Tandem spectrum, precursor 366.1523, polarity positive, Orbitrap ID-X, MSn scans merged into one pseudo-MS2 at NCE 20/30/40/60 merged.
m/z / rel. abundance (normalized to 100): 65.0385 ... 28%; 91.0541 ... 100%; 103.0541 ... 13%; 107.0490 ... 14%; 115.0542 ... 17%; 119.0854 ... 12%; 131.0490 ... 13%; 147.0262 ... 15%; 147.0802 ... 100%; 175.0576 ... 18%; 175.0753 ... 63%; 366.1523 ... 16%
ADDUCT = [M+H]+
NEUTRAL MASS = 365.1449
PRECURSOR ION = C22H24NO2S+
FRAGMENTS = 175.0753 C11H11O2+; 175.0576 C11H11S+; 147.0802 C10H11O+; 147.0262 C9H7S+; 115.0542 C9H7+; 107.0490 C7H7O+; 91.0541 C7H7+; 65.0385 C5H5+
FORMULA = C22H23NO2S
RDBE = 12
GROUPS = amide; methoxy; benzene ring; thiophene
SMILES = COc1ccccc1C1(C(=O)NC(C)Cc2csc3ccccc23)CC1
